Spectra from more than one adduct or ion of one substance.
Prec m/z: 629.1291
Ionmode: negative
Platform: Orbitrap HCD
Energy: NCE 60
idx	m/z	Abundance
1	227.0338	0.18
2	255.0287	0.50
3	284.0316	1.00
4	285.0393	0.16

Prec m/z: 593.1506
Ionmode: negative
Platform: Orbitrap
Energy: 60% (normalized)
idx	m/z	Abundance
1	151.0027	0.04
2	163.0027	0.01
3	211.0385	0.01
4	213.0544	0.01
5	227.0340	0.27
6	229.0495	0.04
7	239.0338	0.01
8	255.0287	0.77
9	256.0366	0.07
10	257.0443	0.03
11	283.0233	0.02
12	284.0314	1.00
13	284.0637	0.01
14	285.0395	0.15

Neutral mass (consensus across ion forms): 594.1597 from 629.1291 as [M+Cl]-; 594.1579 from 593.1506 as [M-H]-
{"formula": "C27H30O15", "fragments": "from the [M+Cl]- precursor, 284.0316 C15H8O6-", "np_class": "Shikimates and Phenylpropanoids; Flavonoids", "smiles": "c12c(O)cc(O)cc1oc(-c1ccc(O)cc1)c(OC1OC(C)C(O)C(O)C1OC1OC(CO)C(O)C(O)C1O)c2=O", "name": "Kaempferol-3-O-glucosyl(1-2)rhamnoside", "reported_from": "Ginkgo biloba"}
